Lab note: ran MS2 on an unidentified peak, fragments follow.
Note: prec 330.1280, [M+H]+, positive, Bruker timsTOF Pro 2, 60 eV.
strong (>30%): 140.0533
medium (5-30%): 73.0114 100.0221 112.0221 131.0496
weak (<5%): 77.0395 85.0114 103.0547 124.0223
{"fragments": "140.0533 C7H10NS+; 131.0496 C9H7O+; 100.0221 C4H6NS+", "formula": "C17H19N3O2S", "name": "1-[(1-benzofuran-2-yl)methyl]-3-[2-(5-methyl-1,3-thiazol-2-yl)propan-2-yl]urea", "smiles": "Cc1cnc(C(C)(C)NC(=O)NCc2cc3ccccc3o2)s1"}
